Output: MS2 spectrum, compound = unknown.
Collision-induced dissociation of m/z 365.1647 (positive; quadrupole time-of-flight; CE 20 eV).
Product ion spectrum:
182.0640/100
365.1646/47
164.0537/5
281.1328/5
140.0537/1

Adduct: [M+H]+
Fragments: 281.1328 C14H21N2O2S+, 182.0640 C9H12NOS+, 164.0537 C9H10NS+
Formula: C17H24N4O3S
Groups: amide; methoxy; pyrrolidine; thiazole
Smiles: COC1CC(c2nnc(C)o2)N(C(=O)c2sc(C)nc2CC(C)C)C1
